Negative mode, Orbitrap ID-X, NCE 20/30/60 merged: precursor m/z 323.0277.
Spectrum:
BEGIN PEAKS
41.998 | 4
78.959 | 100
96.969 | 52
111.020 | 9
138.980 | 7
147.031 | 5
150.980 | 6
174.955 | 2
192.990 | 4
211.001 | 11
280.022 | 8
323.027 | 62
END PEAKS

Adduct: [M-H]-
Formula: C9H13N2O9P
Smiles: O=c1ccn(C2OC(COP(=O)(O)O)C(O)C2O)c(=O)[nH]1
Name: Uridine 5'-monophosphate
